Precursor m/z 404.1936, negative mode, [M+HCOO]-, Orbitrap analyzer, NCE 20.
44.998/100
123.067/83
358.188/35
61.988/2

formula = C18H25N5O3
fragments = 358.188 C18H24N5O3-; 123.067 C5H7N4-
neutral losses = CH2O2 (formic acid from the adduct) to 358.188
smiles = COc1ccc(CC(C)CNC(=O)N2CCn3cnnc3C2)cc1OC
